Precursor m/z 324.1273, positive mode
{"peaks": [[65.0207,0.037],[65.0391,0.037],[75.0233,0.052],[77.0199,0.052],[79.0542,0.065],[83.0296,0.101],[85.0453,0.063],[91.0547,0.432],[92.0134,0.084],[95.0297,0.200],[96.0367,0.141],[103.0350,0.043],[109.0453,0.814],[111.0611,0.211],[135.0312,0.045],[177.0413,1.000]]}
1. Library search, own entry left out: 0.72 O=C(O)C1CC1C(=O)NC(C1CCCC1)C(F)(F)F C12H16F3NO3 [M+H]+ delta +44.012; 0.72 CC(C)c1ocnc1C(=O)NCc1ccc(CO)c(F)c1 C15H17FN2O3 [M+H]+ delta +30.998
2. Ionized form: [M+H]+
3. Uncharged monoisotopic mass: 323.1194
4. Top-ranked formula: C14H15F2N5O2
5. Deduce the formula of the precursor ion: C14H16F2N5O2+
6. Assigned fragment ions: 177.0413 C7H5N4O2+, 109.0453 C7H6F+, 95.0297 C6H4F+, 91.0547 C7H7+, 83.0296 C5H4F+
7. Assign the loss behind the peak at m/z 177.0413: C7H11F2N
8. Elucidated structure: Cn1cnc2c(C(=O)NCC34CCCC3C4(F)F)n[nH]c2c1=O
9. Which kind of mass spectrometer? Bruker timsTOF Pro 2
10. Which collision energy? 60 eV
11. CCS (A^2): 173.7
